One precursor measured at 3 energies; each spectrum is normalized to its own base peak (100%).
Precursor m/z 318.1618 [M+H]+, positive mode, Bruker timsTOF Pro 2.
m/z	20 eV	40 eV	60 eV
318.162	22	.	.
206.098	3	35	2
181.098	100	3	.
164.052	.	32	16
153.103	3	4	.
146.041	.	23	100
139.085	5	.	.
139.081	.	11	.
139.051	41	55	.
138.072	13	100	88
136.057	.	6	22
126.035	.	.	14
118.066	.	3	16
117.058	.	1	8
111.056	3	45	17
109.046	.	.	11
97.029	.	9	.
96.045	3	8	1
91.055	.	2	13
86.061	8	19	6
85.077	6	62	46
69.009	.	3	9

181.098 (C9H13N2O2+) rules the low-energy spectrum, and 146.041 (C9H5FN+) rules the high-energy one.
Note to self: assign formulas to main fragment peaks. 206.098 C12H13FNO+, 181.098 C9H13N2O2+, 164.052 C9H7FNO+, 146.041 C9H5FN+, 139.081 C8H10FN+, 139.051 C6H7N2O2+, 138.072 C8H9FN+, 136.057 C8H7FN+. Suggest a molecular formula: C17H20FN3O2. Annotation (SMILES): CCCc1noc(CCCC(=O)N2CCc3c(F)cccc32)n1.
